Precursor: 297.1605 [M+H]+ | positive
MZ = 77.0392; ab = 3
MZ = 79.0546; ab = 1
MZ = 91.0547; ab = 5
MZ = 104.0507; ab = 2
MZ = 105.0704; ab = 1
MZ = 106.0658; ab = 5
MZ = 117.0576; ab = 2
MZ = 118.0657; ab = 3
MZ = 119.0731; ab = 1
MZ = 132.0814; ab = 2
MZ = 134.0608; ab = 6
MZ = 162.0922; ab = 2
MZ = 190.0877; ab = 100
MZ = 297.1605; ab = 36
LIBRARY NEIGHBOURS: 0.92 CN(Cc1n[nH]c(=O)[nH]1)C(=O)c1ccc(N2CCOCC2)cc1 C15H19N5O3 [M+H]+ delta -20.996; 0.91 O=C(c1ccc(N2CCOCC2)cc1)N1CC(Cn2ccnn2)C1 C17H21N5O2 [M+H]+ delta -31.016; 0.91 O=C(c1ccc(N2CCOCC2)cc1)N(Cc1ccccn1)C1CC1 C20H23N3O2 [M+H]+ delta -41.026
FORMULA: C18H20N2O2
FRAGMENTS: 190.0877 C11H12NO2+, 134.0608 C8H8NO+, 106.0658 C7H8N+, 91.0547 C7H7+
SMILES: CN(C(=O)c1ccc(N2CCOCC2)cc1)c1ccccc1
INSTRUMENT: Bruker timsTOF Pro 2
COLLISION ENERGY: 20/40/60 eV combined
CCS: 172.6
